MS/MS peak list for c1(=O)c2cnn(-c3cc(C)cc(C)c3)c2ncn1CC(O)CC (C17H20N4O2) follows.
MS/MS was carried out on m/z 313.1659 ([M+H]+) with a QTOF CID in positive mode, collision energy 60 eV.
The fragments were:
strong (>30%): 105.0702 142.0657 144.0741 159.0922 169.0762 171.0797 186.1033 214.0984
medium (5-30%): 77.0389 79.0546 103.0544 120.0811 147.0891 170.0746 197.0745 199.0741
